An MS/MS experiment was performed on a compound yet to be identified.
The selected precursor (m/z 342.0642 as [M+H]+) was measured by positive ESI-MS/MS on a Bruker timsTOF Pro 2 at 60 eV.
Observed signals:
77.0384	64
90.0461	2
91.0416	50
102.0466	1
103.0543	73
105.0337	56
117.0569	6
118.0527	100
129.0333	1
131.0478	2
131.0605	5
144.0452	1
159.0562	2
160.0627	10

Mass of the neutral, [M+H]+ basis: 342.0642 - 1.0073 = 341.0569 Da
Of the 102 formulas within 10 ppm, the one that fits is C17H12ClN3O3 (+0.6 ppm, RDBE 13).
Interpreting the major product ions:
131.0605 C8H7N2+, loss of C9H6ClNO3
118.0527 C7H6N2+, loss of C10H7ClNO3
117.0569 C8H7N+, loss of C9H6ClN2O3
105.0337 C7H5O+, loss of C10H8ClN3O2
77.0384 C6H5+, loss of C11H8ClN3O3; phenyl
Substructure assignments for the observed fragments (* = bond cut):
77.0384 *c1ccccc1
Taken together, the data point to Clc1cc(C#N)cc(OC)c1OCc1nnc(-c2ccccc2)o1 (C17H12ClN3O3).
